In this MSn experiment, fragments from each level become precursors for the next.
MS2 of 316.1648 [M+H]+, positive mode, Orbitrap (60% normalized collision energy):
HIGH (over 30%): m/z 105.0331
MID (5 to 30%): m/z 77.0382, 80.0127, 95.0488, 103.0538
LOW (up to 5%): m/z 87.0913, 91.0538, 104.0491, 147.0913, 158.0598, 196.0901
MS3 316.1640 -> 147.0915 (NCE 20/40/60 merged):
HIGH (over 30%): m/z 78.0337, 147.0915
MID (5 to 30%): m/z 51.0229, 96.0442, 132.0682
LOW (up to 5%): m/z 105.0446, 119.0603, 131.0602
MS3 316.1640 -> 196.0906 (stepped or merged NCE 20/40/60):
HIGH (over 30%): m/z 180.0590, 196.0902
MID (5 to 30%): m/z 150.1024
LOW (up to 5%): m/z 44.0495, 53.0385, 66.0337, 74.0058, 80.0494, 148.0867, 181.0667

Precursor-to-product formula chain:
C17H22N3O3+ -(C8H11NO3)-> C9H11N2+
{"formula": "C17H21N3O3", "smiles": "CCOC(=O)N1CCN(Cc2cnoc2-c2ccccc2)CC1", "name": "ETHYL 4-[(5-PHENYL-1,2-OXAZOL-4-YL)METHYL]PIPERAZINE-1-CARBOXYLATE"}
